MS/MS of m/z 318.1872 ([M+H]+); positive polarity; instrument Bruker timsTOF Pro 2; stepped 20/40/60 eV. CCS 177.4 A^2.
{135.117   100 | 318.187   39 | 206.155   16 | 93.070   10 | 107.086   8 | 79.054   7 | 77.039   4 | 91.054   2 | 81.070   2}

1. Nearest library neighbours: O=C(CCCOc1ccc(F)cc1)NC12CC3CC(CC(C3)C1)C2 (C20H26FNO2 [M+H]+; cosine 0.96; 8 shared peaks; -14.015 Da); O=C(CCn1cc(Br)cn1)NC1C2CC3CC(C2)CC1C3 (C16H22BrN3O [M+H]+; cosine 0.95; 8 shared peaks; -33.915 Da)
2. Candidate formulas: C12H24FN7S (+0.4 ppm), C10H26F2N5O2P (+2.2 ppm), C19H24FNO2 (+2.6 ppm), C16H28FNO2S (-8.1 ppm), C14H22F3N5 (-8.8 ppm); 18 CHNOPSFCl formulas within 10 ppm
3. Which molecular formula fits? C19H24FNO2
4. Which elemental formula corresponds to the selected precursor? C19H25FNO2+
5. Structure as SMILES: O=C(NCCOc1ccccc1F)C12CC3CC(CC(C3)C1)C2
